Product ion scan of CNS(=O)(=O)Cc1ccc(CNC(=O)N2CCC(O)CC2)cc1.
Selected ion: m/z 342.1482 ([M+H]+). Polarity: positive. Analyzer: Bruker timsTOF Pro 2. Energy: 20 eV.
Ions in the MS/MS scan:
strong (>30%): 247.1446 [C14H19N2O2+]
medium (5-30%): 84.0814 [C5H10N+] 102.0920 [C5H12NO+] 128.0713 [C6H10NO2+] 198.0584 [C9H12NO2S+] 229.1353 324.1389 [C15H22N3O3S+] 342.1485 [C15H24N3O4S+]
weak (<5%): 215.0859 [C9H15N2O2S+]
